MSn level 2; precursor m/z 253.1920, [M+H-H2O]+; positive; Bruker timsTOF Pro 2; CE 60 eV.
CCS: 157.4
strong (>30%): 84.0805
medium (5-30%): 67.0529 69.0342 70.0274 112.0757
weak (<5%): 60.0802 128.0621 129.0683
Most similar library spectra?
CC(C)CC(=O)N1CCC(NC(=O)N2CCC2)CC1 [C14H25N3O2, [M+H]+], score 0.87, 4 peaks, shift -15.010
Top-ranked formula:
C14H26N2O3
Composition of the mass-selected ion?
C14H25N2O2+
Exercise: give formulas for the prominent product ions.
112.0757 C6H10NO+; 84.0805 C5H10N+; 70.0274 C3H4NO+; 69.0342 C4H5O+; 67.0529 C5H7+
Structure, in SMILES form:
CC(C)(C)C(=O)NCC(=O)N1CCCCC1CCO
